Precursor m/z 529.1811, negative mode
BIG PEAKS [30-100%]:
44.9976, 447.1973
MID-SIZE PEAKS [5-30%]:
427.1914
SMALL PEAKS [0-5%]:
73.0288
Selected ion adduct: [M+HCOO]-. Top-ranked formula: C25H31ClF2O5. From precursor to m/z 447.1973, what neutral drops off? CH3ClO2. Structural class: Lipids and lipid-like molecules > Steroids and steroid derivatives > Pregnane steroids. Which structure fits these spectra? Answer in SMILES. O(C(=O)CC)C1(C(=O)CCl)C(C)CC2C3CC(F)C4=CC(=O)C=CC4(C)C3(F)C(O)CC21C. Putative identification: Halobetasol propionate. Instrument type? Orbitrap ID-X. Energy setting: NCE 30.
